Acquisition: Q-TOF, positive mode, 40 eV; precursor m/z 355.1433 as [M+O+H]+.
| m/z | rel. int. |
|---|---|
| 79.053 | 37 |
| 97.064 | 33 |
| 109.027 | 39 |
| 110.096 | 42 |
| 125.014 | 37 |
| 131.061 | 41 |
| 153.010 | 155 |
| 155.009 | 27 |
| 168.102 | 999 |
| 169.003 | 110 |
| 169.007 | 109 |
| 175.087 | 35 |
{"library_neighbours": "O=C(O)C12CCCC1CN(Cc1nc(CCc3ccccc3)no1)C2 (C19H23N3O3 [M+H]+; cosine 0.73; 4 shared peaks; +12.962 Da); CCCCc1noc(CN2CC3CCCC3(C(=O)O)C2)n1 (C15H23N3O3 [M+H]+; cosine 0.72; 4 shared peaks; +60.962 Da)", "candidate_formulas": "C16H28Cl2O3 (-1.3 ppm), C15H20ClFN6 (-3.2 ppm), C17H23ClN2O3 (+4.1 ppm), C12H21ClF2N6O (-6.6 ppm); 54 CHNOPSFCl formulas within 10 ppm", "formula": "C17H23ClN2O3", "precursor_ion": "C17H24ClN2O4+", "smiles": "COC(=O)CN1CCCC(CNC(=O)c2ccc(C)cc2Cl)C1"}
